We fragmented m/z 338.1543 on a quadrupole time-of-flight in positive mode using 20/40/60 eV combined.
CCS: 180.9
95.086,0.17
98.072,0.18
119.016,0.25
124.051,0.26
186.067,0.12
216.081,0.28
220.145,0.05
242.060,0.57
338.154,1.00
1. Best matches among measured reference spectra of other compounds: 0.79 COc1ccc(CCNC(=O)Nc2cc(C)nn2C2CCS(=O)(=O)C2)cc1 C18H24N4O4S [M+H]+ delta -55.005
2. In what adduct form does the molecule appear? [M+H]+
3. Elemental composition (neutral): C16H23N3O3S
4. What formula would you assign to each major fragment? 242.060 C9H12N3O3S+; 124.051 C5H6N3O+; 119.016 C4H7O2S+
5. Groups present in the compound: amide; sulfone; pyrazole
6. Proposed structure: Cc1cc(NC(=O)CC2=CCCCC2)n(C2CCS(=O)(=O)C2)n1
7. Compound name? 2-(cyclohex-1-en-1-yl)-N-[1-(1,1-dioxo-1lambda6-thiolan-3-yl)-3-methyl-1H-pyrazol-5-yl]acetamide
